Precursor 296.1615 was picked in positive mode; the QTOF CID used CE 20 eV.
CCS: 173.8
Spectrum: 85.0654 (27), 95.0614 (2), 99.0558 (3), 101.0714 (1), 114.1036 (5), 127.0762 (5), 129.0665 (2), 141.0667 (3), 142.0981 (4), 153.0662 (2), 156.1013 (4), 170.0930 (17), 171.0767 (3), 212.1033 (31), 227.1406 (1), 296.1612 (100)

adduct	[M+H]+
formula	C14H21N3O4
smiles	Cc1noc(COC2CN(C(=O)CC3CCCCO3)C2)n1
name	1-{3-[(3-methyl-1,2,4-oxadiazol-5-yl)methoxy]azetidin-1-yl}-2-(oxan-2-yl)ethan-1-one
